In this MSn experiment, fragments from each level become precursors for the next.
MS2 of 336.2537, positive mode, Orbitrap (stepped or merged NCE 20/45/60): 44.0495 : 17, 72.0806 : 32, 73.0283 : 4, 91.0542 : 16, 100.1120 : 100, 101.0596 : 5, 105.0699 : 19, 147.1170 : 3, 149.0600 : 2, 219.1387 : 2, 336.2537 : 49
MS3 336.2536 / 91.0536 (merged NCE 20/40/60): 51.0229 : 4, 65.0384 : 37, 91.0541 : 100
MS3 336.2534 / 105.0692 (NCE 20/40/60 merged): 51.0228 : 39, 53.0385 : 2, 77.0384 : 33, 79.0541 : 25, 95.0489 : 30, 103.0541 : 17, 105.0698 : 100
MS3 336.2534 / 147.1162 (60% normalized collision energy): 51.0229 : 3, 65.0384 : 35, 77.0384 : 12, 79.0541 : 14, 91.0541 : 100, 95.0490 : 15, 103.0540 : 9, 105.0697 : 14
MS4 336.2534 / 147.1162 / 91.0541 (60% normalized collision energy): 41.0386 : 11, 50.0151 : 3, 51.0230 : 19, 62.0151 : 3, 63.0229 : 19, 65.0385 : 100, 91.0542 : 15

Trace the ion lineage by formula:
C20H34NO3+, minus C13H27NO3 gives C7H7+
C20H34NO3+, minus C12H25NO3 gives C8H9+
C20H34NO3+, minus C9H19NO3 gives C11H15+, minus C4H8 gives C7H7+
Question: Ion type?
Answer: [M+H]+
Question: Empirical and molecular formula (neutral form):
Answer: C20H33NO3
Question: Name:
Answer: Oxeladin
Question: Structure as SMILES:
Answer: CCN(CC)CCOCCOC(=O)C(CC)(CC)c1ccccc1
